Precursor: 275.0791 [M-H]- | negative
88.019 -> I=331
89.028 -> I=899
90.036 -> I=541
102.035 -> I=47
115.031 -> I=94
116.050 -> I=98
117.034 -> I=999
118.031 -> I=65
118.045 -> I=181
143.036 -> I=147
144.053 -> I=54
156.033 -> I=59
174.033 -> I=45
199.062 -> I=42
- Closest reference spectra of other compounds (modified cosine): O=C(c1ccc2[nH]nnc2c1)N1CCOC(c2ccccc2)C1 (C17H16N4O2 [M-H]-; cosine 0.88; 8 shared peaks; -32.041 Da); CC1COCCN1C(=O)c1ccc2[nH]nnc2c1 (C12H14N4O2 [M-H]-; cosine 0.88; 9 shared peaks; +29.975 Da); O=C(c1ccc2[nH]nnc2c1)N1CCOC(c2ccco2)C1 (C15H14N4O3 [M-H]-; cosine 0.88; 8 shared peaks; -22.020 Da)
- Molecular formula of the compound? C12H12N4O4
- Note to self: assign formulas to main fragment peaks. 143.036 C6H7O4-
- Which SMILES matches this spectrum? O=C(O)C1COCCN1C(=O)c1ccc2[nH]nnc2c1
- Instrument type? Bruker timsTOF Pro 2
- Which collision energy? 60 eV
- CCS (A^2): 161.5
